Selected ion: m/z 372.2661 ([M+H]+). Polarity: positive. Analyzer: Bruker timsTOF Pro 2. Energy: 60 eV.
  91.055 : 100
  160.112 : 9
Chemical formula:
C22H33N3O2
Fragment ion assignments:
160.112 C11H14N+, 91.055 C7H7+
For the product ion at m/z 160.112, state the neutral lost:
C11H20N2O2
Propose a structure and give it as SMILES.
C1CN(CC2CCOCC2)CCN1C(=O)C1CCCN1Cc1ccccc1
